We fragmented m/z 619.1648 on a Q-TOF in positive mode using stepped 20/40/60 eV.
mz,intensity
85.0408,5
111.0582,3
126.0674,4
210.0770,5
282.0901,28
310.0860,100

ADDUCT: [2M+H]+
NEUTRAL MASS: 309.0783
FORMULA: C13H15N3O4S
SMILES: O=C1NCC2CN(S(=O)(=O)c3ccccc3)CCN2C1=O
